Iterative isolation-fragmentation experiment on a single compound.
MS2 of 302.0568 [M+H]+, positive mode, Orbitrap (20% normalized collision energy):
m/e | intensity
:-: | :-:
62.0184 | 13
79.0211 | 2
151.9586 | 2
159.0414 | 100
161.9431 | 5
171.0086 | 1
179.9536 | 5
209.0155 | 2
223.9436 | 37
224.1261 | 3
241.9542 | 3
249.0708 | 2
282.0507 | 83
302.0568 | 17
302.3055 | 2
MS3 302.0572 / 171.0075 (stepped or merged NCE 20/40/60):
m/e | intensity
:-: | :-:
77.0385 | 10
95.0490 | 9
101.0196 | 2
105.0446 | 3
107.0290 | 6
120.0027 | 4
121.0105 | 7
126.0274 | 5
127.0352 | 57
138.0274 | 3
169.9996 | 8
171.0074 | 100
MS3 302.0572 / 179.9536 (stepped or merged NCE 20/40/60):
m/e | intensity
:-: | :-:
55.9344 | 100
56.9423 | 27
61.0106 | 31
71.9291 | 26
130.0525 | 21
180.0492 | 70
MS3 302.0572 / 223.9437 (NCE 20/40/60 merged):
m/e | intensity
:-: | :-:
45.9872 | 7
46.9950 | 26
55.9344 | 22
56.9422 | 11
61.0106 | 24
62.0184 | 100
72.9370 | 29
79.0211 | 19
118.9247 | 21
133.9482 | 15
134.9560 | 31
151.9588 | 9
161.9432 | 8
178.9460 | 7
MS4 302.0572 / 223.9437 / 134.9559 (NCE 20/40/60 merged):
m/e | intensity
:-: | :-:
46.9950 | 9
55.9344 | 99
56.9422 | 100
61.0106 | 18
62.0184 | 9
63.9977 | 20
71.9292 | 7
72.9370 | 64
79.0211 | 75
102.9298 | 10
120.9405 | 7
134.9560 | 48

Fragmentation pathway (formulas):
C12H11F3N3OS+, minus C4H6FN3O gives C8H5F2S+
- Elemental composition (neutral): C12H10F3N3OS
- SMILES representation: c1(C(F)(F)F)cccc(CSc2nc(=O)c(C)n[nH]2)c1
